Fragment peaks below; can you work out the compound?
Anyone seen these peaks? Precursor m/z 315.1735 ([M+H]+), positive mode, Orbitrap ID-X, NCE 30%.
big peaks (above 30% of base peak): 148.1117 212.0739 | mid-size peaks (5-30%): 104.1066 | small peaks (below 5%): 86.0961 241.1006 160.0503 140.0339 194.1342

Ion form [M+H]+; neutral M computed as 315.1735 - 1.0073 = 314.1662.
Of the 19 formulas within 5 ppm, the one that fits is C15H26N2O3S (-0.6 ppm, RDBE 4).
How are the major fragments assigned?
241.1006 C11H17N2O2S+, loss of C4H10O
212.0739 C10H14NO2S+, loss of C5H13NO
148.1117 C10H14N+, loss of C5H13NO3S
104.1066 C5H14NO+, loss of C10H13NO2S
86.0961 C5H12N+, loss of C10H15NO3S
Matched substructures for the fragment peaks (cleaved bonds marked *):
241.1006 *CNC(C)c1ccc(S(=O)(=O)N(C)C)cc1
212.0739 *C(C)c1ccc(S(=O)(=O)N(C)C)cc1
148.1117 *CCNC(C)c1ccc(*)cc1
104.1066 *NCCC(C)(C)O
Our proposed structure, CC(NCCC(C)(C)O)c1ccc(S(=O)(=O)N(C)C)cc1, matches the formula C15H26N2O3S.
